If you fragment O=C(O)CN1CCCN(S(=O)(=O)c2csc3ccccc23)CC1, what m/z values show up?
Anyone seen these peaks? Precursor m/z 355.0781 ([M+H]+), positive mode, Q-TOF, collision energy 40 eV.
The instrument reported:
mz[72.0813] = 204; mz[82.0651] = 375; mz[84.0811] = 246; mz[111.0921] = 546; mz[112.0999] = 728; mz[113.1074] = 231; mz[116.0706] = 646; mz[133.0110] = 670; mz[149.0056] = 855; mz[196.9734] = 814; mz[266.0307] = 325; mz[309.0734] = 999
